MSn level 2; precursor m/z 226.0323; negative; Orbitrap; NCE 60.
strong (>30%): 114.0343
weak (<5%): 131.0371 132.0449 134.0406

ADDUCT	[M-H]-
NEUTRAL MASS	227.0394
FORMULA	C10H7F2NO3
PRECURSOR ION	C10H6F2NO3-
NAME	4-(difluoromethoxy)-1H-indole-2-carboxylic Acid
SMILES	O=C(O)c1cc2c(OC(F)F)cccc2[nH]1
